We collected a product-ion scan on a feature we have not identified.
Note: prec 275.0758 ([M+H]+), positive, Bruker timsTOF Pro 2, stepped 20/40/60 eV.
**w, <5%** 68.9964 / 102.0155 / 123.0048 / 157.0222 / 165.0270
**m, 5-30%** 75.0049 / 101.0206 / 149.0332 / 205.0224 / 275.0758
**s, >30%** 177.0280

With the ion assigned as [M+H]+, the free molecule has mass 275.0758 - 1.0073 = 274.0685.
Accurate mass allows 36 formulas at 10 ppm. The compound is C10H9F3N4O2 (+2.8 ppm, 7 rings plus double bonds).
Subformula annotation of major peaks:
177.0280 C6H4F3N2O+, loss of C4H6N2O
165.0270 C5H4F3N2O+, loss of C5H6N2O
149.0332 C5H4F3N2+, loss of C5H6N2O2
The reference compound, CCc1noc(Cn2nc(C(F)(F)F)ccc2=O)n1, has the formula C10H9F3N4O2.
